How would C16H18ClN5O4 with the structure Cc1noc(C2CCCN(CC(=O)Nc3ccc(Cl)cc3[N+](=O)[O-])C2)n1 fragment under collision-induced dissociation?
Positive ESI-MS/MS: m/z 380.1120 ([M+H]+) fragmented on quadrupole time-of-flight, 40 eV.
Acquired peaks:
LARGE, >30% at m/z 180.114 [C9H14N3O+].
MEDIUM, 5-30% at m/z 124.076 [C7H10NO+], 137.072, 96.081 [C6H10N+].
SMALL, <5% at m/z 69.045 [C3H5N2+], 185.011 [C7H6ClN2O2+].
CCS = 193.7
